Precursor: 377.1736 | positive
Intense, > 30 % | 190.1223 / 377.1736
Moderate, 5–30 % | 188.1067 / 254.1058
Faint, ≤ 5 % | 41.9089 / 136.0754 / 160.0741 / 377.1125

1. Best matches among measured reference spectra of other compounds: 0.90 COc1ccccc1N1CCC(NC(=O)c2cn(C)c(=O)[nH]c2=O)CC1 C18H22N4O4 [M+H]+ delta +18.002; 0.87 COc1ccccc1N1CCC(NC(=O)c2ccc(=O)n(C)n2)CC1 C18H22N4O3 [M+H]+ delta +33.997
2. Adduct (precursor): [M+H]+
3. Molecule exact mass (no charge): 376.1666
4. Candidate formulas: C19H25ClN4O2 (-0.7 ppm), C15H23F3N6S (+1.7 ppm), C24H24O4 (-3.0 ppm); 47 CHNOPSFCl formulas within 5 ppm
5. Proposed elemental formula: C19H25ClN4O2
6. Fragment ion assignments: 254.1058 C12H17ClN3O+; 190.1223 C12H16NO+; 188.1067 C12H14NO+
7. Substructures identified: amide; methoxy; aniline nitrogen; benzene ring; piperidine; pyrazole; aryl chloride
8. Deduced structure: COc1ccccc1N1CCC(NC(=O)Cn2nc(C)c(Cl)c2C)CC1
9. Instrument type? Orbitrap ID-X
10. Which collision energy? 20% (normalized)
